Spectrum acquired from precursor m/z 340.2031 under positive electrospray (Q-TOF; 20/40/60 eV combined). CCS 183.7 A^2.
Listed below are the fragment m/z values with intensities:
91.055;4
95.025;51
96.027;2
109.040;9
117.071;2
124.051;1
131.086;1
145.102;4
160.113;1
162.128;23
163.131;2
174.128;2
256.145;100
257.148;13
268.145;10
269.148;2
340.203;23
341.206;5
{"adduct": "[M+H]+", "neutral_mass": "339.1947", "precursor_ion": "C20H26N3O2+", "fragments": "268.145 C16H18N3O+; 256.145 C15H18N3O+; 162.128 C11H16N+; 145.102 C11H13+; 109.040 C5H5N2O+; 95.025 C4H3N2O+; 91.055 C7H7+", "diagnostic_ions": "91.055 = benzyl/tropylium", "formula": "C20H25N3O2", "rdbe": "10", "groups": "amide, benzene ring, pyrrolidine, pyrazole", "smiles": "O=C(c1ccnn1C1CCOCC1)N1CCC(Cc2ccccc2)C1", "name": "5-(3-benzylpyrrolidine-1-carbonyl)-1-(oxan-4-yl)-1H-pyrazole"}
